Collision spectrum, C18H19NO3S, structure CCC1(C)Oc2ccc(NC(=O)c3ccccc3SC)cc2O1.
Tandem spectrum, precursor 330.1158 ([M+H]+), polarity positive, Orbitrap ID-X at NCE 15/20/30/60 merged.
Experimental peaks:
# high (>30%)
151.0210 [C8H7OS+]
# mid (5-30%)
44.9791 [CHS+], 123.0260 [C7H7S+], 330.1151 [C18H20NO3S+]
